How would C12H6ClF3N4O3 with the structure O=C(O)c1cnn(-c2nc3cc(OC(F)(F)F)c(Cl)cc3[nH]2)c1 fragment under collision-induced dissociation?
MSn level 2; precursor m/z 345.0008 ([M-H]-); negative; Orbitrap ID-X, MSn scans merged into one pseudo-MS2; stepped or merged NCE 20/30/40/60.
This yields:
Abundant, >30%: 84.9906 [CF3O-] 301.0099 [C11H5ClF3N4O-] 344.9991 [C12H5ClF3N4O3-]. Less abundant, 5-30%: 181.0047 215.0126 [C10H4ClN4-] 232.0152 233.9808 [C8H2ClF3N2O-] 249.9993.
